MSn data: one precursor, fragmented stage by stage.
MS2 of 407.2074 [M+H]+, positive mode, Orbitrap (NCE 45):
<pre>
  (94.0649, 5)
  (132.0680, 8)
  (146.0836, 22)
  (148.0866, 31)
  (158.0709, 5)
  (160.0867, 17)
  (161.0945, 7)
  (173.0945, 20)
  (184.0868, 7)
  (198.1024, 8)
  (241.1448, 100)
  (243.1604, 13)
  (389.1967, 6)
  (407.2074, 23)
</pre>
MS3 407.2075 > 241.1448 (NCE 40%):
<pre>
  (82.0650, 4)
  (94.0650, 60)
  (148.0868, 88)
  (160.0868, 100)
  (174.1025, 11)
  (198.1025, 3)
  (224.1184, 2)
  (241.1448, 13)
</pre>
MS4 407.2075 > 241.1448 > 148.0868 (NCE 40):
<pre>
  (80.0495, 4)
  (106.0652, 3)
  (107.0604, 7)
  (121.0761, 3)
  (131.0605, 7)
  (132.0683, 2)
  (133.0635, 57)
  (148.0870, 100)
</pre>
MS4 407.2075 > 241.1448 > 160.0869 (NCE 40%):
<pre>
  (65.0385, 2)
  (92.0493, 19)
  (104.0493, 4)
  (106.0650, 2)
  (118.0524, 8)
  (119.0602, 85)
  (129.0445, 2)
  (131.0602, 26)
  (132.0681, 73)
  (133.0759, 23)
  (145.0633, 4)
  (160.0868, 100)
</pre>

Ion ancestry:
C23H27N4O3+ -(C9H10O3)-> C14H17N4+ -(C6H7N)-> C8H10N3+
C23H27N4O3+ -(C9H10O3)-> C14H17N4+ -(C5H7N)-> C9H10N3+
Deduce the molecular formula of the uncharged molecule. C23H26N4O3. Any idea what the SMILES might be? O=C(COc1ccccc1OC)N1CC2CN(c3nc4ccccc4n3C)CC2C1.
